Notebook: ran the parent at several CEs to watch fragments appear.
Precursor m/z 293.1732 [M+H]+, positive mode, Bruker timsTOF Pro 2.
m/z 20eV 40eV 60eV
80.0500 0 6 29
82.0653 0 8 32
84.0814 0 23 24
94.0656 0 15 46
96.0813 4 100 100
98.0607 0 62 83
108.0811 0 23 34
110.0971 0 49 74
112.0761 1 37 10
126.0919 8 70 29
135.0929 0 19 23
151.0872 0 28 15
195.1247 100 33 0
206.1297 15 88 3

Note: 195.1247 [C9H15N4O+] is the top peak at low CE, replaced by 96.0813 [C6H10N+] once the energy is high.
{"fragments": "206.1297 C11H16N3O+, 195.1247 C9H15N4O+, 151.0872 C8H11N2O+, 135.0929 C8H11N2+, 126.0919 C7H12NO+, 112.0761 C6H10NO+, 110.0971 C7H12N+, 108.0811 C7H10N+", "formula": "C13H20N6O2", "smiles": "CCc1nc(CN2CCCC(O)(Cn3ccnn3)C2)no1"}
